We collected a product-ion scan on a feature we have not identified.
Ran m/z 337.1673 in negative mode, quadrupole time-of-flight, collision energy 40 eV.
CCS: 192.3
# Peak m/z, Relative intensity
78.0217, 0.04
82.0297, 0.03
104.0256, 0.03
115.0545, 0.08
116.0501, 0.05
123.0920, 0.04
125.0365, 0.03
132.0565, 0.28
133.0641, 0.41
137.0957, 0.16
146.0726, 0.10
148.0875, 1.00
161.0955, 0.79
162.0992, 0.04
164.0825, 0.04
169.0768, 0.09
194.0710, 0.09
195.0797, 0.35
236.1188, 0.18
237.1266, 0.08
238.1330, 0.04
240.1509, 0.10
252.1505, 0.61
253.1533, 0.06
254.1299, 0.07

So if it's [M-H]-, the molecule itself is 337.1673 + 1.0073 = 338.1746 Da.
39 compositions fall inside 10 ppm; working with C19H22N4O2 (+0.9 ppm; RDBE 11).
Consistent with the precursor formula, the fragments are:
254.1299 C15H16N3O-, loss of C4H5NO
240.1509 C15H18N3-, loss of C4H3NO2
236.1188 C15H14N3-, loss of C4H7NO2
148.0875 C8H10N3-, loss of C11H11NO2
146.0726 C8H8N3-, loss of C11H13NO2
Which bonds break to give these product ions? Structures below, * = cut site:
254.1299 *C(=O)Nc1cc(C(C)(C)C)nn1Cc1ccccc1
148.0875 *Cn1nc(C(C)(C)C)cc1N*
Structure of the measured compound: N-(1-benzyl-3-tert-butyl-1H-pyrazol-5-yl)-3-methyl-1,2-oxazole-5-carboxamide, C19H22N4O2, Cc1cc(C(=O)Nc2cc(C(C)(C)C)nn2Cc2ccccc2)on1.
